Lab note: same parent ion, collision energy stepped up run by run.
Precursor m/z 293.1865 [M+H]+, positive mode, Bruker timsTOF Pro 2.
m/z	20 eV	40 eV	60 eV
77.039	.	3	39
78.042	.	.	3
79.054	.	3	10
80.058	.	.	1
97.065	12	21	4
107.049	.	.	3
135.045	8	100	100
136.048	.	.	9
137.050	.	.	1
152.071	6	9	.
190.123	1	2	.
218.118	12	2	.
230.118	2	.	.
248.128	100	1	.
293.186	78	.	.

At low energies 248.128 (C14H18NO3+) dominates the spectrum; 135.045 (C8H7O2+) does so at high energies.
- Which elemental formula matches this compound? C16H24N2O3
- Identify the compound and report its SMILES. CN(C)C1(CNC(=O)c2occ3c2CCC3)CCOCC1
